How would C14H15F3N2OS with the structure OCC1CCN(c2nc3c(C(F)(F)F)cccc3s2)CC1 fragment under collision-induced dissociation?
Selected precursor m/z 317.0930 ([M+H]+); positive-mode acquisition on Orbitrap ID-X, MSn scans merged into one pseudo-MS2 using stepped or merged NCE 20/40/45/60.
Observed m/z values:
big peaks, 30-100%: 297.0867 [C14H15F2N2OS+] / 317.0928 [C14H16F3N2OS+]. mid-size peaks, 5-30%: 90.0337 / 134.0057 [C7H4NS+] / 184.0027 [C8H4F2NS+] / 189.0116 / 199.0135 [C8H5F2N2S+] / 207.0222 / 211.0136 [C9H5F2N2S+] / 257.0742 [C14H13N2OS+]. small peaks, 0-5%: 79.0541 [C6H7+] / 117.0446 / 132.9979 [C7H3NS+] / 161.0166 [C8H5N2S+] / 162.0007 / 172.0027.
